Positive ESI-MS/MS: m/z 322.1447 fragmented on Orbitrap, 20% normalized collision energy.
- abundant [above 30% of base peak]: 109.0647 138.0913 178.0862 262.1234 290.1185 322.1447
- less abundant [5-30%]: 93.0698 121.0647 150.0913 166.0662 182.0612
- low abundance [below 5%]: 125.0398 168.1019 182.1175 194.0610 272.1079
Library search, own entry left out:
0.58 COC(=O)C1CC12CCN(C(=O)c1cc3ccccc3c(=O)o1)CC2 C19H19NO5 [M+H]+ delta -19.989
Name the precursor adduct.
[M+H]+
Possible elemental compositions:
C17H20FNO4 (-0.7 ppm), C11H21FN5O3P (+2.6 ppm), C18H16FN5 (-4.8 ppm); 23 CHNOPSFCl formulas within 5 ppm
MolecularFormula:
C17H20FNO4
What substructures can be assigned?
ester; amide; methoxy; benzene ring; piperidine; aryl fluoride
Structure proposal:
COC(=O)C1CC12CCN(C(=O)COc1ccc(F)cc1)CC2
